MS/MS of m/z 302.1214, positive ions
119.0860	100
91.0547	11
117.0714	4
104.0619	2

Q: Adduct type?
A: [M+H]+
Q: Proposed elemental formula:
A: C17H19NO2S
Q: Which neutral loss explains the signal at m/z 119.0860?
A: C8H9NO2S
Q: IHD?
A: 9
Q: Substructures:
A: amide, benzene ring
Q: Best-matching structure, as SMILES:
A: Cc1ccc(C)c(CS(=O)CC(=O)Nc2ccccc2)c1
Q: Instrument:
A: Bruker timsTOF Pro 2
Q: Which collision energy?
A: 40 eV
Q: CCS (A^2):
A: 246.1
